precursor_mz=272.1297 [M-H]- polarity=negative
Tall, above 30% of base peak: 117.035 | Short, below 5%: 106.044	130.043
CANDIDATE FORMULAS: C9H19N7OS (-0.7 ppm), C16H19NO3 (+1.8 ppm), C14H21F2NS (+2.6 ppm), C14H16FN5 (-7.3 ppm), C9H16FN7O2 (+7.4 ppm); 13 CHNOPSFCl formulas within 10 ppm
FORMULA: C16H19NO3
SMILES: CC1CN(Cc2coc3ccccc23)CC1(C)C(=O)O
INSTRUMENT: Bruker timsTOF Pro 2
COLLISION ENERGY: 60 eV
CCS: 170.0
